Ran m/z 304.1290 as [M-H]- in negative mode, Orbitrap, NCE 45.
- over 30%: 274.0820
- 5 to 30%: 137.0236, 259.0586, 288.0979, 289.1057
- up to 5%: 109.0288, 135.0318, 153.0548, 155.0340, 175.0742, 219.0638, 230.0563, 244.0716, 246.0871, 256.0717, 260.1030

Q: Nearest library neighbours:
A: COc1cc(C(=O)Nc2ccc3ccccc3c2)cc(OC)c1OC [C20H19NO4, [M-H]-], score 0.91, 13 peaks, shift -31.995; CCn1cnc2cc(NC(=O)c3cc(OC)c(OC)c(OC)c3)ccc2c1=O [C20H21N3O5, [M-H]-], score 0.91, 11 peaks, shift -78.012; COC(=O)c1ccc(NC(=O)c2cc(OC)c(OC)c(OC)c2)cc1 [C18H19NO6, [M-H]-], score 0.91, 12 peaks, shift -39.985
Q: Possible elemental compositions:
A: C9H20N7O3P (-0.8 ppm), C12H23ClF3NO2 (-2.2 ppm), C15H19N3O4 (-4.2 ppm), C11H15N9O2 (+4.6 ppm); 12 CHNOPSFCl formulas within 5 ppm
Q: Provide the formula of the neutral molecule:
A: C15H19N3O4
Q: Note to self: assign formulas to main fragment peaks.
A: 289.1057 C14H15N3O4-, 288.0979 C14H14N3O4-, 274.0820 C13H12N3O4-, 260.1030 C13H14N3O3-, 256.0717 C13H10N3O3-
Q: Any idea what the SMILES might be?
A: COc1cc(C(=O)Nc2cc(C)nn2C)cc(OC)c1OC
